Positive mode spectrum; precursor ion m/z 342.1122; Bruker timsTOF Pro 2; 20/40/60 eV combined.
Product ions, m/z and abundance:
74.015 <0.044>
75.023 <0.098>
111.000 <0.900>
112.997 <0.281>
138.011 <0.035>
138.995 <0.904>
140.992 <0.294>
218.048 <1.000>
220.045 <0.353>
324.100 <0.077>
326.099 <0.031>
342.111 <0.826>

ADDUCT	[M+H]+
PRECURSOR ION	C17H17ClN5O+
FORMULA	C17H16ClN5O
RDBE	12
SMILES	Cc1cc(C)nc(-n2nc(C)cc2NC(=O)c2cccc(Cl)c2)n1
NAME	3-chloro-N-[1-(4,6-dimethylpyrimidin-2-yl)-3-methyl-1H-pyrazol-5-yl]benzamide
